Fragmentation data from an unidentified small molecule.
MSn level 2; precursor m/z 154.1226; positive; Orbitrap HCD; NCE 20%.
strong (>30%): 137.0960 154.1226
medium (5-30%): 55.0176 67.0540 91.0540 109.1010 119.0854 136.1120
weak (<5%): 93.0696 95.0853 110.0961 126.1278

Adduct [M+H-H2O]+ -> M = 154.1226 + 17.0033 = 171.1259 Da
One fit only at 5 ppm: C9H17NO2 (error -0.2 ppm, ring plus double bond equivalents 2).
Fragment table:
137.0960 C9H13O+, loss of ammonia (H3N)
136.1120 C9H14N+, loss of water (H2O)
119.0854 C9H11+, loss of H5NO
109.1010 C8H13+, loss of CH3NO
95.0853 C7H11+, loss of C2H5NO
67.0540 C5H7+, loss of C4H9NO
55.0176 C3H3O+, loss of C6H13N
Each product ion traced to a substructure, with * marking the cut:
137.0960 *CC1(CC(*)=O)CCCCC1
109.1010 *CC1(C*)CCCCC1
67.0540 *CCCCC*
Matched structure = gabapentin, C9H17NO2, O=C(O)CC1(CN)CCCCC1
Assign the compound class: Amino acids, peptides, and analogues
